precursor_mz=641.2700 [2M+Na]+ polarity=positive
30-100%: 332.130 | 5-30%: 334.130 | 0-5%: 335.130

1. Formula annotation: C16H23NO3S
2. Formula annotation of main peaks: 332.130 C16H23NNaO3S+
3. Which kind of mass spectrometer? Bruker timsTOF Pro 2
4. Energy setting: 60 eV
5. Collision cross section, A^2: 230.2
